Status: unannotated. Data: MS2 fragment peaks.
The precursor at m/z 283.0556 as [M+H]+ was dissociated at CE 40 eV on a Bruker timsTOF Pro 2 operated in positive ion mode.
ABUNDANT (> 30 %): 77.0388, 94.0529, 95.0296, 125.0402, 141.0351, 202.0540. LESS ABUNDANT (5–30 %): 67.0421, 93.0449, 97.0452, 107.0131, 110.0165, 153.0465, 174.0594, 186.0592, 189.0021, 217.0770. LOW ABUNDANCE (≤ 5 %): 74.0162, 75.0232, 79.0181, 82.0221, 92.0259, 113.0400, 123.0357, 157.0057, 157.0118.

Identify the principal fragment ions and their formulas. 189.0021 C7H6FO3S+; 125.0402 C7H6FO+; 110.0165 C6H3FO+; 97.0452 C6H6F+; 95.0296 C6H4F+; 94.0529 C5H6N2+; 93.0449 C5H5N2+; 77.0388 C6H5+. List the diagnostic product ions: 77.0388 = phenyl. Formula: C12H11FN2O3S. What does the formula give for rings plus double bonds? 8. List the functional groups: methoxy, sulfonamide, benzene ring, pyridine, aryl fluoride. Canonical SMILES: COc1cc(S(=O)(=O)Nc2ccccn2)ccc1F.
